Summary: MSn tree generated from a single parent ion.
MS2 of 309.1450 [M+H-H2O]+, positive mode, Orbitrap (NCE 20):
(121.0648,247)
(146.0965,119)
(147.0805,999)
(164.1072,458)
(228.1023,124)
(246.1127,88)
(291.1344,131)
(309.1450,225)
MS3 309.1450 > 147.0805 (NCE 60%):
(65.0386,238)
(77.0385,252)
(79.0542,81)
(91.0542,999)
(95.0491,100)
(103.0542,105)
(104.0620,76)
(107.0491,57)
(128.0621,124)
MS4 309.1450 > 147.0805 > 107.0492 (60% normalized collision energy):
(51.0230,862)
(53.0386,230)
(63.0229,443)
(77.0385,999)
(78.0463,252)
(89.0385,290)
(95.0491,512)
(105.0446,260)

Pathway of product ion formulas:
C15H21N2O5+ -(C5H10N2O4)-> C10H11O+ -(C3H4)-> C7H7O+
1. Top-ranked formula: C15H22N2O6
2. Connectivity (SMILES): C12CC=CC(=O)C1(C(O)C(C)NC(=O)C(N)CC(O)C(=O)O)C2
